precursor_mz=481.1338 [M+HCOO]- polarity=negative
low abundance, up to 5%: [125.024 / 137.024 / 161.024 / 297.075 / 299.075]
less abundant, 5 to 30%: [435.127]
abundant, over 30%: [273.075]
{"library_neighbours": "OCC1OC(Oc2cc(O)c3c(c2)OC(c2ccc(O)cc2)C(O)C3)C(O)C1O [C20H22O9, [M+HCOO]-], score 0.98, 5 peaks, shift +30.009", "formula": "C21H24O10", "class": "Phenylpropanoids and polyketides > Flavonoids > Flavonoid glycosides", "np_class": "Shikimates and Phenylpropanoids; Flavonoids; Flavan-3-ols", "smiles": "OCC1OC(Oc2cc(O)c3c(c2)OC(c2ccc(O)cc2)C(O)C3)C(O)C(O)C1O", "instrument": "Orbitrap ID-X", "collision_energy": "NCE 20%"}
